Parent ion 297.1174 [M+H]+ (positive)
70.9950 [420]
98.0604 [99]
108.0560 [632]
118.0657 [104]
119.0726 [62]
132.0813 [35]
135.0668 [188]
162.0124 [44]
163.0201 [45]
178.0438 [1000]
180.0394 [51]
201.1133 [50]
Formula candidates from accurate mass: C17H22Cl2 (+0.9 ppm), C16H16N4S (+1.9 ppm), C7H16F4N4O4 (-2.2 ppm), C10H18F2N4O2S (-5.8 ppm), C13H20N4S2 (-9.5 ppm); 33 CHNOPSFCl formulas within 10 ppm. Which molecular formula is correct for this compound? C16H16N4S. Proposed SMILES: Cn1cc(-c2nc(CN3CCc4ccccc43)cs2)cn1. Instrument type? Bruker timsTOF Pro 2. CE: 40 eV. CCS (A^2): 170.6.
